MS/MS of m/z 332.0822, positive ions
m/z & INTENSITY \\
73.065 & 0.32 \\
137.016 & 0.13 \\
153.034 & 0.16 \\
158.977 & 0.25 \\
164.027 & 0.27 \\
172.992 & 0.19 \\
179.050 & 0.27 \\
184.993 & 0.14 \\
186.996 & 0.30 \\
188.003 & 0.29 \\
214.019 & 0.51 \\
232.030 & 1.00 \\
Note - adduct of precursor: [M+H]+. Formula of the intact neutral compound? C15H19Cl2NO3. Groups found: amide; alcohol; benzene ring; morpholine; aryl chloride. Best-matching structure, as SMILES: CC(C)(CO)C(=O)N1CCOC(c2ccc(Cl)c(Cl)c2)C1. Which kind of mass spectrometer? Bruker timsTOF Pro 2. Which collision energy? 40 eV. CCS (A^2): 179.1.
